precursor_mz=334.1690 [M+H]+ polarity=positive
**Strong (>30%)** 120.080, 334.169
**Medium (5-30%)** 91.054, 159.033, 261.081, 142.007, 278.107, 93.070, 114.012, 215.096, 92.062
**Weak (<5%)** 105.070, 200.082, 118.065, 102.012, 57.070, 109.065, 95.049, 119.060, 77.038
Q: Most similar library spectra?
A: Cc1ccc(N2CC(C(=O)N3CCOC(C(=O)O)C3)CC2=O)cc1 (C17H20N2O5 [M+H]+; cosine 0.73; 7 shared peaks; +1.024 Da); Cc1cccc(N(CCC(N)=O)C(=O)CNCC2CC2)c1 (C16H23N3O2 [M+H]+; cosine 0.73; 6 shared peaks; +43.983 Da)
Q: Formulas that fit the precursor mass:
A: C13H21F2N5O3 (+1.4 ppm), C16H23N5OS (-1.8 ppm), C16H20FN5O2 (+4.9 ppm); 17 CHNOPSFCl formulas within 5 ppm
Q: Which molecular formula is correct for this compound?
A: C16H23N5OS
Q: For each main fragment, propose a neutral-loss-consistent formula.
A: 278.107 C12H16N5OS+; 261.081 C12H13N4OS+; 159.033 C4H7N4OS+; 142.007 C4H4N3OS+; 120.080 C8H10N+; 114.012 C3H4N3S+; 93.070 C7H9+; 91.054 C7H7+
Q: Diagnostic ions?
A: 91.054 = benzyl/tropylium
Q: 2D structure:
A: Cc1ccc(CNn2cnnc2SCC(=O)NC(C)(C)C)cc1
Q: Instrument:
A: Orbitrap ID-X
Q: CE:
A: merged NCE 20/30/60
